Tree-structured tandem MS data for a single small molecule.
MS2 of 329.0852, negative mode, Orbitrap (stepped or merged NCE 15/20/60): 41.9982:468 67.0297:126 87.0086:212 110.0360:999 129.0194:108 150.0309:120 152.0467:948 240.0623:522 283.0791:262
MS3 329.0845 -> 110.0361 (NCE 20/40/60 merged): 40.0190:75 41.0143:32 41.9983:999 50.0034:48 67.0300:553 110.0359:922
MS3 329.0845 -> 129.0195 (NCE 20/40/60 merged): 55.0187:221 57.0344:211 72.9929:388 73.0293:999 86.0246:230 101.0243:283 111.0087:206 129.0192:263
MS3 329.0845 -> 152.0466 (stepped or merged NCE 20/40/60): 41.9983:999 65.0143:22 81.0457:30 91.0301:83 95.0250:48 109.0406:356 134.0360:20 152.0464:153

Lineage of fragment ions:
C10H13N6O7- -(C6H9N3O6)-> C4H4N3O-
C10H13N6O7- -(C5H8N6O3)-> C5H5O4-
C10H13N6O7- -(C4H7N3O5)-> C6H6N3O2-
adduct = [M+HCOO]-
formula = C9H12N6O5
smiles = [N-]=[N+]=NC1(CO)OC(n2ccc(N)nc2=O)C(O)C1O
name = 4'-Azidocytidine
